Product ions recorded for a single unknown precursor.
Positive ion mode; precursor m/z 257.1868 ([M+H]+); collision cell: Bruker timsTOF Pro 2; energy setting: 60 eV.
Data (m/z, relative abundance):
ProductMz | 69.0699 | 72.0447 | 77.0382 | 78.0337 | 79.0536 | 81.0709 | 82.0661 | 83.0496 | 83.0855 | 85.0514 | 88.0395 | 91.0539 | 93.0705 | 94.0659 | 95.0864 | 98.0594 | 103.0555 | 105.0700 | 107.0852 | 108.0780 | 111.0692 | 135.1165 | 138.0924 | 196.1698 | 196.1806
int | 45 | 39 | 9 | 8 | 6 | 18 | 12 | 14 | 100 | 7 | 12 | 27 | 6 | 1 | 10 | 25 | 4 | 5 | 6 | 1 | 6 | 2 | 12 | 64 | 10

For [M+H]+ the neutral molecule weighs 257.1868 - 1.0073 = 256.1795.
3 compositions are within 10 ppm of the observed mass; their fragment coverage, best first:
C13H24N2O3 +3.2 ppm, 88%
C11H21FN6 -6.4 ppm, 80%
C13H24F4 -7.4 ppm, 0%
m/z 88.0395 -> C3H6NO2+ (from C13H24N2O3); no match within C11H21FN6.
On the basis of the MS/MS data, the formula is C13H24N2O3 (+3.2 ppm; 3 rings and double bonds).
Main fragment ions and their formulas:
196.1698 C12H22NO+, loss of CH3NO2
91.0539 C7H7+, loss of C6H18N2O3
83.0855 C6H11+, loss of C7H14N2O3
72.0447 C3H6NO+, loss of C10H19NO2
69.0699 C5H9+, loss of C8H16N2O3
Give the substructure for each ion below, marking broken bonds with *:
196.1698 *CCNC(=O)C1CC(C)CC(C)(C)C1
83.0855 *C(C)CC(*)(C)C
72.0447 *CCNC(*)=O
69.0699 *CC(C)(C)C*
Annotation: CC1CC(C(=O)NCCOC(N)=O)CC(C)(C)C1, C13H24N2O3
